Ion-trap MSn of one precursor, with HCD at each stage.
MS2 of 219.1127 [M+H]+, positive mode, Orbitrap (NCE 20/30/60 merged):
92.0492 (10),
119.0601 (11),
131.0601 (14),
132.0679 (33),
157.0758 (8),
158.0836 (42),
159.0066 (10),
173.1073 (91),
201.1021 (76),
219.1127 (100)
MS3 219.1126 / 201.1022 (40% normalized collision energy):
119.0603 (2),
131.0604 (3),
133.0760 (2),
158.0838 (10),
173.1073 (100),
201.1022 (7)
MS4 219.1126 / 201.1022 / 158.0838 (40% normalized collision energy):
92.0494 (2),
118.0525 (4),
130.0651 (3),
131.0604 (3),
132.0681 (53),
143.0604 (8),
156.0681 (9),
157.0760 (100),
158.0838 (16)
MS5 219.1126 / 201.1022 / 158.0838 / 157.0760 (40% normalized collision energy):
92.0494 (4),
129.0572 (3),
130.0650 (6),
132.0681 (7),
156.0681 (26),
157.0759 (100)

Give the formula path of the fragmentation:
C12H15N2O2+, minus H2O gives C12H13N2O+, minus C2H3O gives C10H10N2+, minus H gives C10H9N2+
1. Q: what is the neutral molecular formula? C12H14N2O2
2. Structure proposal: CC(C)(Cc1nc2ccccc2[nH]1)C(=O)O
3. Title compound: 3-(1H-1,3-benzodiazol-2-yl)-2,2-dimethylpropanoic acid
